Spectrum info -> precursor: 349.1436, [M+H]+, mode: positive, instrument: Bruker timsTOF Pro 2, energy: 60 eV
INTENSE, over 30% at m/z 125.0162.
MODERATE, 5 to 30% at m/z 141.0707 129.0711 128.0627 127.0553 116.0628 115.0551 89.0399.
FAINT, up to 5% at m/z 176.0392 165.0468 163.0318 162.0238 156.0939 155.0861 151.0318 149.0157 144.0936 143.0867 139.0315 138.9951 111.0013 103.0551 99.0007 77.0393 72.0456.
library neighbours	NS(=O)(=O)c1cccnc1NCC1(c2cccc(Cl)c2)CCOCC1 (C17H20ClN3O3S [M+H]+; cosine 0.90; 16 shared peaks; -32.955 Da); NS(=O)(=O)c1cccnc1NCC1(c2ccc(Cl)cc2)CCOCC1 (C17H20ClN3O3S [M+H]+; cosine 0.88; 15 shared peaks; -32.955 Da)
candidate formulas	C17H21ClN4O2 (+2.9 ppm), C15H17FN6O3 (+4.9 ppm), C13H19F3N6S (+5.5 ppm); 82 CHNOPSFCl formulas within 10 ppm
formula	C17H21ClN4O2
fragments	129.0711 C10H9+, 128.0627 C10H8+, 125.0162 C7H6Cl+
diagnostic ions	125.0162 = chlorobenzyl
rdbe	9
groups	amide; benzene ring; aryl chloride
smiles	c1cc(Cl)cc(C2(CNC(=O)CCn3ccnn3)CCOCC2)c1
name	N-{[4-(3-chlorophenyl)oxan-4-yl]methyl}-3-(1H-1,2,3-triazol-1-yl)propanamide
